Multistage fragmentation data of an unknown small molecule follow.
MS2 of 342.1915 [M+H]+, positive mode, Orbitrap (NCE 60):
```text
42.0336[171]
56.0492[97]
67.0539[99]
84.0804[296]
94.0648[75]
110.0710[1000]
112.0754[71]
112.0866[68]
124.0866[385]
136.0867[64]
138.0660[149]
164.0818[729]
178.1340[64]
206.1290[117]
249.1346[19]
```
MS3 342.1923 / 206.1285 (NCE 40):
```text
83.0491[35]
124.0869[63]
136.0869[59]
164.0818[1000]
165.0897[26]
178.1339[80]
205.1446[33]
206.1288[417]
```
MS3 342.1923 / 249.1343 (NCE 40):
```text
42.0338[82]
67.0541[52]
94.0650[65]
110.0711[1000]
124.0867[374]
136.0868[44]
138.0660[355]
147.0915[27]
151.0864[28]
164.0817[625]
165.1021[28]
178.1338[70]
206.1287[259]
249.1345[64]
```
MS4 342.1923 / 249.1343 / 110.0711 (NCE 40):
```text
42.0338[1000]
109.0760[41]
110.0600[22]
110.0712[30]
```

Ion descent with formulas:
C18H24N5O2+, minus C7H8N2O gives C11H16N3O+
C18H24N5O2+, minus C6H7N gives C12H17N4O2+, minus C7H9NO2 gives C5H8N3+
FORMULA: C18H23N5O2
SMILES: c1ccccc1NC(=O)N1CCCC(C(=O)N(C)c2cnn(C)c2)C1
